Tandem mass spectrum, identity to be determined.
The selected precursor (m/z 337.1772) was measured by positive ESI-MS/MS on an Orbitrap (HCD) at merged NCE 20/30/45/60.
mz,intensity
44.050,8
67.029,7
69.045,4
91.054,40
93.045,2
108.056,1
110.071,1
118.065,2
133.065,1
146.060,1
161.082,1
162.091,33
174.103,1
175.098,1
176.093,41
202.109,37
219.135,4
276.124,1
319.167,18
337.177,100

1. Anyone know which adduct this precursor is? [M+H]+
2. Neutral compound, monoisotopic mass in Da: 336.1699
3. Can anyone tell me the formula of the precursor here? C18H21N6O+
4. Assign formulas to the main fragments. 202.109 C10H12N5+, 176.093 C8H10N5+, 91.054 C7H7+
5. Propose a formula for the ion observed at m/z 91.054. C7H7+
6. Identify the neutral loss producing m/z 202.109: C8H9NO
7. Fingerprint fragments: 91.054 = benzyl/tropylium
8. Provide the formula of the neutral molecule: C18H20N6O
9. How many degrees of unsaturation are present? 12
10. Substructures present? amide; benzene ring; pyrazole; pyrimidine
11. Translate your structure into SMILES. Cc1nc(NCCNC(=O)Cc2ccccc2)cc(-n2cccn2)n1
